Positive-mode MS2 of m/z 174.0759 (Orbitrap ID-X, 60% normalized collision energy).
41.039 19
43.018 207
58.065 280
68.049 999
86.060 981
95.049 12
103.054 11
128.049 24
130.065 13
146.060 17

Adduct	[M+H]+
Neutral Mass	173.0688
Candidate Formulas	C7H11NO4 (-1.1 ppm)
Formula	C7H11NO4
Fragments	86.060 C4H8NO+, 68.049 C4H6N+, 58.065 C3H8N+, 43.018 C2H3O+
Smiles	CC(=O)N1CC(O)CC1C(=O)O
